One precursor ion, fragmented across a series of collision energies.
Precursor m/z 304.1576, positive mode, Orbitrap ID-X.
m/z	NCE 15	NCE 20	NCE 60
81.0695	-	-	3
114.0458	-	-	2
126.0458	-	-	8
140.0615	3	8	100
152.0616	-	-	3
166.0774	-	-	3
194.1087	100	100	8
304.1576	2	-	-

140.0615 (C6H7FN3+) becomes the base peak at high energy, while 194.1087 (C10H13FN3+) holds that role at low energy.
1. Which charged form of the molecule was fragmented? [M+H]+
2. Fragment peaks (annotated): 194.1087 C10H13FN3+; 140.0615 C6H7FN3+
3. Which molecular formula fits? C15H18FN5O
4. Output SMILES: Cc1cnc(OCC2CCCN(c3ncc(F)cn3)C2)nc1
